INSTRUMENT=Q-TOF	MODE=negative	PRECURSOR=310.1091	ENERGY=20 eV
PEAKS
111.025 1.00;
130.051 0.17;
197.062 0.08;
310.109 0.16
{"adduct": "[M-H]-", "candidate_formulas": "C13H20F3NO2S (-1.0 ppm), C15H18FNO5 (-1.7 ppm), C10H22ClN5O2S (-6.1 ppm), C11H14FN7O3 (+6.9 ppm); 43 CHNOPSFCl formulas within 10 ppm", "formula": "C15H18FNO5", "fragments": "130.051 C5H8NO3-", "smiles": "O=C(O)C1COCCN1C(=O)CCCOc1ccc(F)cc1"}
